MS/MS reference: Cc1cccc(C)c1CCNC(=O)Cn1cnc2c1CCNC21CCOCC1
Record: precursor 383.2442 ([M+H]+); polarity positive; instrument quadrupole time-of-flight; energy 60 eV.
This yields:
324.2083; 100 C20H26N3O+ | 135.0923; 76 C8H11N2+ | 133.1020; 75 C10H13+ | 148.0978; 59 | 147.0928; 59 C9H11N2+ | 133.0777; 30 C8H9N2+ | 119.0863; 20 C9H11+ | 131.0866; 19 C10H11+ | 175.0874; 18 C10H11N2O+ | 105.0708; 18 C8H9+ | 149.0949; 14 | 159.0925; 13 C10H11N2+ | 149.1073; 13 C9H13N2+ | 95.0615; 12 C5H7N2+ | 204.1135; 12 C11H14N3O+
